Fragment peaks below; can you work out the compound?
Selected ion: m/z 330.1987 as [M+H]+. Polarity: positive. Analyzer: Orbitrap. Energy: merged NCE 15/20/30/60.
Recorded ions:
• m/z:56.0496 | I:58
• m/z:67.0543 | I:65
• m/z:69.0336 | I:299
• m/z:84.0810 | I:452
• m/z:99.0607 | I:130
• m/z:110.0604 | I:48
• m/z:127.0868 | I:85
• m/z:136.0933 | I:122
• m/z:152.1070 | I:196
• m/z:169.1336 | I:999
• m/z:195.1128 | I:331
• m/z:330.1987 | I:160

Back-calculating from [M+H]+, 330.1987 - 1.0073 yields a neutral mass of 329.1914 Da.
Against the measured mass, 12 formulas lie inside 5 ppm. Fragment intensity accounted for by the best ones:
C16H25F2N3O2 -0.2 ppm, 100%
C11H23N9O3 -2.9 ppm, 91%
C19H24FN3O +3.3 ppm, 84%
Checked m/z 99.0607 again - fits C6H8F+ under C16H25F2N3O2, nothing fits under C11H23N9O3.
Fragment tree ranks C16H25F2N3O2 first (-0.2 ppm, RDBE 5).
So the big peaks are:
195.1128 C10H15N2O2+, loss of C6H11F2N
169.1336 C9H17N2O+, loss of C7H9F2NO
152.1070 C9H14NO+, loss of C7H12F2N2O
136.0933 C6H12F2N+, loss of C10H14N2O2
99.0607 C6H8F+, loss of C10H18FN3O2
84.0810 C5H10N+, loss of C11H16F2N2O2; tetrahydropyridinium (piperidine type)
69.0336 C4H5O+, loss of C12H21F2N3O
Everything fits O=C(NC1CCN(C(=O)C2CC2)CC1)NC1CCC(F)(F)CC1, a C16H25F2N3O2 molecule.
Isomers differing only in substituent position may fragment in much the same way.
